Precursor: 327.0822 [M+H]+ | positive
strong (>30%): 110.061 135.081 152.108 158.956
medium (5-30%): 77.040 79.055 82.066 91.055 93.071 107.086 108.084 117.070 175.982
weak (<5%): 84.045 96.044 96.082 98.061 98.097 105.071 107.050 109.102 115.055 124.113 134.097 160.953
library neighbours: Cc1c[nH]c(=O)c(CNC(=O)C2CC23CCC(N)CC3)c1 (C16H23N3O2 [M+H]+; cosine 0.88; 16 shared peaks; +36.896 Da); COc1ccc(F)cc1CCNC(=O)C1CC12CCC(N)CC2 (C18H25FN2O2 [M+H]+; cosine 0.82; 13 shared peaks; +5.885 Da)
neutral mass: 326.0742
formula: C13H19BrN4O
smiles: [nH]1ncc(Br)c1CNC(=O)C1CC12CCC(N)CC2
name: 6-amino-N-[(4-bromo-1H-pyrazol-5-yl)methyl]spiro[2.5]octane-1-carboxamide
instrument: Bruker timsTOF Pro 2
collision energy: 40 eV
ccs: 171.6
